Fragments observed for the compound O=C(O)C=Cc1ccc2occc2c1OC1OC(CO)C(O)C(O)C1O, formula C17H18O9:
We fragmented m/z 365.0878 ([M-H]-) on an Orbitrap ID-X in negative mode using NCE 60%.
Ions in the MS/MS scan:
strong:
159.045 [C10H7O2-]
medium:
59.014 [C2H3O2-]; 130.042 [C9H6O-]
weak:
71.014 [C3H3O2-]; 103.055 [C8H7-]; 149.061 [C9H9O2-]
